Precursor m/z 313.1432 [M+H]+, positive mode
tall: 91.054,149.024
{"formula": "C19H20O4", "fragments": "149.024 C8H5O3+, 91.054 C7H7+", "rdbe": "10", "class": "Benzenoids > Benzene and substituted derivatives > Benzoic acids and derivatives", "groups": "ester, benzene ring", "smiles": "CCCCOC(=O)c1ccccc1C(=O)OCc1ccccc1", "name": "Benzyl butyl phthalate", "instrument": "Orbitrap ID-X", "collision_energy": "NCE 20%"}
